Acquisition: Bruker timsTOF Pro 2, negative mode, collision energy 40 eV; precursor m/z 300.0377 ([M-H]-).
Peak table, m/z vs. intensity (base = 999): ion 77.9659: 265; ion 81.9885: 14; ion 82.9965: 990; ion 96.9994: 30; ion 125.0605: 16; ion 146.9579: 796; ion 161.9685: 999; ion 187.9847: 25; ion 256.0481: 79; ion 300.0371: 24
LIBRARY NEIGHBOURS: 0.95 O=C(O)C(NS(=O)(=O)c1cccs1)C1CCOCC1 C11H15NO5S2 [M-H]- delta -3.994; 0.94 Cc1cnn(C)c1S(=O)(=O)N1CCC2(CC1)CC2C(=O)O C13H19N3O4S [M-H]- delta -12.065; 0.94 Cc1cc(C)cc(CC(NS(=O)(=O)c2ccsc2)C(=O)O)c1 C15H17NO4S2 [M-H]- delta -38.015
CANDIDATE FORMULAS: C12H15NO4S2 (+2.4 ppm), C11H18Cl2FNOS (-6.8 ppm), C11H8N7O2P (-9.1 ppm); 53 CHNOPSFCl formulas within 10 ppm
FORMULA: C12H15NO4S2
FRAGMENTS: 161.9685 C4H4NO2S2-, 146.9579 C4H3O2S2-, 82.9965 C4H3S-
NAME: 6-(thiophene-2-sulfonyl)-6-azaspiro[2.5]octane-1-carboxylic acid
SMILES: OC(=O)C1CC12CCN(S(=O)(=O)c1cccs1)CC2
